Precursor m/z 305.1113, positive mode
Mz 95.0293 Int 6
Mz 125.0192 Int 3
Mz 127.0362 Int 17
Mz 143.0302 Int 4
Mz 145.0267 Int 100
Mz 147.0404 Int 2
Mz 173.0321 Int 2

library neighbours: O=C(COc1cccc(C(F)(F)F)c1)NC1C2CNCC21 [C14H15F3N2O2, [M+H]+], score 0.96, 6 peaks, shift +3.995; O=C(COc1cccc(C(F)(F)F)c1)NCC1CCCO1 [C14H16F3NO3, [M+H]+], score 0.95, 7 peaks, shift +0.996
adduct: [M+H]+
candidate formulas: C13H15F3N2O3 (+1.8 ppm), C18H21ClS (-4.0 ppm), C15H22ClFOS (-7.8 ppm); 48 CHNOPSFCl formulas within 10 ppm
formula: C13H15F3N2O3
fragments: 145.0267 C7H4F3+; 143.0302 C7H5F2O+
smiles: CCCNC(=O)NC(=O)COc1cccc(C(F)(F)F)c1
instrument: Bruker timsTOF Pro 2
collision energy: 60 eV
ccs: 170.1
